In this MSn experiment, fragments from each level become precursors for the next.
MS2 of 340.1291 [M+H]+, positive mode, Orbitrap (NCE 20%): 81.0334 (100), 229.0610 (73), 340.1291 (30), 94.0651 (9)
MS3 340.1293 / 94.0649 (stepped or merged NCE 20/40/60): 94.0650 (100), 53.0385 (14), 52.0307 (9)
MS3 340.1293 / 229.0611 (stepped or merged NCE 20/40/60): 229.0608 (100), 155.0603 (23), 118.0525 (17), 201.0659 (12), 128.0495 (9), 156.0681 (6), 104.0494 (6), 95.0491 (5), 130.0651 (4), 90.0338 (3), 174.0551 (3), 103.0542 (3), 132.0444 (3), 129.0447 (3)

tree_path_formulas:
C18H18N3O4+, minus C12H10N2O4 gives C6H8N+
C18H18N3O4+, minus C6H9NO gives C12H9N2O3+
{"formula": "C18H17N3O4", "smiles": "Cc1c(C(=O)O)cnn1-c1ccc(C(=O)N(C)Cc2ccoc2)cc1"}
